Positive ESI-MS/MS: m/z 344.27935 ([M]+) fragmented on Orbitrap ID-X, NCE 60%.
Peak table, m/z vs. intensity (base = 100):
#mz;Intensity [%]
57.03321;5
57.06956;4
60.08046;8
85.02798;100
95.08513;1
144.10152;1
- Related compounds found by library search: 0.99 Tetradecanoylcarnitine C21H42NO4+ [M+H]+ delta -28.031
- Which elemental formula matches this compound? C19H38NO4+
- Precursor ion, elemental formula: C19H38NO4+
- Do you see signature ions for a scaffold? 85.02798 = acylcarnitine marker, 60.08046 = protonated trimethylamine, 57.06956 = butyl cation
- Deduced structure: CCCCCCCCCCCC(=O)OC(CC(=O)O)C[N+](C)(C)C
- Name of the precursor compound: Lauroylcarnitine
- Organisms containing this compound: Homo sapiens
